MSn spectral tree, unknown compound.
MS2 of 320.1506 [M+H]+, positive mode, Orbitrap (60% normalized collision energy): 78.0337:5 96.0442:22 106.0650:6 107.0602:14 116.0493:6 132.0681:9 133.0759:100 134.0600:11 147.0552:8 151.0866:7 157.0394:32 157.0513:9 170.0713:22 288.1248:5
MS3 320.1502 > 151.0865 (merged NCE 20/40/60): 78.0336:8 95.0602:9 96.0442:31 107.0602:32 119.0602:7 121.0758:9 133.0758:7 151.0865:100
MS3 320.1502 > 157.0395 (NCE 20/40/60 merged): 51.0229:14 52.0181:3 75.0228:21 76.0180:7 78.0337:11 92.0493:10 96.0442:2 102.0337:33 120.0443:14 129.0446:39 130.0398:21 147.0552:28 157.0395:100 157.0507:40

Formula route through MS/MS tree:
C18H18N5O+ -(C9H13N3)-> C9H5N2O+
FORMULA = C18H17N5O
SMILES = CN(C(=O)c1ccc2nccnc2c1)C1CN(c2ccccn2)C1
